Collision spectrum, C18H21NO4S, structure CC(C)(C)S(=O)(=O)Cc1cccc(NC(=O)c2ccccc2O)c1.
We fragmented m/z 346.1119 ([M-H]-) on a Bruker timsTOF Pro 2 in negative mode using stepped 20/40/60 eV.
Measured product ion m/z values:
Product m/z      Height
    225.079         100
    346.111          90
     93.034          13
    105.058          11
Collision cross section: 259.2
